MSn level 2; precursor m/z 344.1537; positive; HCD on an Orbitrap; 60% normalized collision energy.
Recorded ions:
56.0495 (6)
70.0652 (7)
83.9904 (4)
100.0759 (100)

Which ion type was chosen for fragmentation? [M+H]+. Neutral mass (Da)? 343.1467. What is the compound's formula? C17H21N5OS. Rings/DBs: 10. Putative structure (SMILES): c1(CN2CCOCC2)nnc2sc(C(CC)c3ccccc3)nn12.
